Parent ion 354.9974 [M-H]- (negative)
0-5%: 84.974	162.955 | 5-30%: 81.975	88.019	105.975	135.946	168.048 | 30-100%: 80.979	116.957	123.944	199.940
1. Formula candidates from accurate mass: C15H8N4O3S2 (+2.5 ppm), C14H13ClN2O3S2 (-2.6 ppm), C8H9ClF4N2O7 (+3.5 ppm), C22H9ClOS (-4.5 ppm); 165 CHNOPSFCl formulas within 10 ppm
2. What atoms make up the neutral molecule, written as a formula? C14H13ClN2O3S2
3. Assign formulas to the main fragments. 199.940 C7H3ClNS2-; 116.957 C4H2ClS-; 81.975 C3NS-; 80.979 C4HS-
4. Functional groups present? carboxylic acid; amide; pyrrolidine; thiophene; thiazole; aryl chloride
5. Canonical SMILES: CC1(C(=O)O)CCN(C(=O)c2csc(-c3ccc(Cl)s3)n2)C1
6. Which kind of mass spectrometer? Bruker timsTOF Pro 2
7. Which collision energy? 60 eV
8. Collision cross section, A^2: 195.4
